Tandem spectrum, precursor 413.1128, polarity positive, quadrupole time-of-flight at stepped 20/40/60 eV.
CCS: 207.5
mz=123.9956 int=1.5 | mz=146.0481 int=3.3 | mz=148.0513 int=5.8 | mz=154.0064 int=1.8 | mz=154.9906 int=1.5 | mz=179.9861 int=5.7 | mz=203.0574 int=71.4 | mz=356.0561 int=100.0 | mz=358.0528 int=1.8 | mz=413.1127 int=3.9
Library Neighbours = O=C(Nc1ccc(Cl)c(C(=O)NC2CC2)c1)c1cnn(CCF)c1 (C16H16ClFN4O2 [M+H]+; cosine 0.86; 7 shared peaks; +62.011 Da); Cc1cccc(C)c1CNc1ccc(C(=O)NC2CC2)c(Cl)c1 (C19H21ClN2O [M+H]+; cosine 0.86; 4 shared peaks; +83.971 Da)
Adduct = [M+H]+
Formula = C19H17ClN6O3
Fragments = 356.0561 C16H11ClN5O3+; 179.9861 C8H3ClNO2+
Smiles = Cc1c(C(=O)Nc2ccc(Cl)c(C(=O)NC3CC3)c2)cnn1-c1ccc(=O)[nH]n1
